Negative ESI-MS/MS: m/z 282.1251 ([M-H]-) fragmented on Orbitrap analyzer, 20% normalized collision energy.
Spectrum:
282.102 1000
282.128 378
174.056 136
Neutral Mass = 283.1321
Candidate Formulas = C16H17N3O2 (+1.1 ppm), C9H17N9S (-1.4 ppm), C11H20F3N3S (-2.2 ppm), C10H23Cl2N5 (-2.4 ppm), C14H22NO3P (-4.8 ppm); 11 CHNOPSFCl formulas within 5 ppm
Formula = C16H17N3O2
Precursor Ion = C16H16N3O2-
Fragments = 174.056 C10H8NO2-
Smiles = O=C(Nc1ccc(Oc2cnccn2)cc1)C1CCCC1
